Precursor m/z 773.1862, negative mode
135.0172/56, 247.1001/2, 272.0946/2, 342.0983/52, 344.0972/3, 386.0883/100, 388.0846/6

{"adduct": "[2M-H]-", "formula": "C17H17ClF3N3O2", "fragments": "135.0172 C4H2F3N2-", "smiles": "O=C(O)c1cccc(CN2CCC(n3ccc(C(F)(F)F)n3)CC2)c1Cl", "instrument": "Bruker timsTOF Pro 2", "collision_energy": "stepped 20/40/60 eV", "ccs": "275.7"}
